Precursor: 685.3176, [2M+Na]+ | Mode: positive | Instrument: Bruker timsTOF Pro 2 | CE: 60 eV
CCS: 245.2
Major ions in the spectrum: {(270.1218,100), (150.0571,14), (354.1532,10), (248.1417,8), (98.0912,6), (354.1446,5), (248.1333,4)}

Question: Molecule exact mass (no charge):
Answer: 331.1644
Question: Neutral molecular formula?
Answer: C16H21N5O3
Question: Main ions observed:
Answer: 354.1532 C16H21N5NaO3+; 270.1218 C13H17N3NaO2+
Question: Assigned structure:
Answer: CCOc1ncccc1C(=O)N1CCN(C)C(c2nc(C)no2)C1
Question: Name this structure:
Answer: 4-(2-ethoxypyridine-3-carbonyl)-1-methyl-2-(3-methyl-1,2,4-oxadiazol-5-yl)piperazine
